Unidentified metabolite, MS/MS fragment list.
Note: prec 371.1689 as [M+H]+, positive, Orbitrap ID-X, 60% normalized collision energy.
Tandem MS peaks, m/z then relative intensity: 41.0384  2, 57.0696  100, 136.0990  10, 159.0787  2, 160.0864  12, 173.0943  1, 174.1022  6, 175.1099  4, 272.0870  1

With [M+H]+ as the ion type, we get M = 371.1689 - 1.0073 = 370.1616.
41 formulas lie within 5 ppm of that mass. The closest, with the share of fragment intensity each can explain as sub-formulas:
C17H21F3N4O2 -0.1 ppm, 99%
C15H18N10O2 +0.6 ppm, 100%
C14H22N6O6 +4.2 ppm, 100%
The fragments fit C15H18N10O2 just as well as C17H21F3N4O2, but the true formula is C17H21F3N4O2 (-0.1 ppm, RDBE 8).
How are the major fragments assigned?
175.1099 C10H13N3+, loss of C7H9F3NO2
174.1022 C10H12N3+, loss of C7H10F3NO2
136.0990 C8H12N2+, loss of C9H10F3N2O2
57.0696 C4H9+, loss of C13H13F3N4O2; butyl cation
In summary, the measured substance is c1cc(N(C)C)cc(Cc2nnc(C(F)(F)F)o2)c1NC(=O)C(C)(C)C, of composition C17H21F3N4O2.
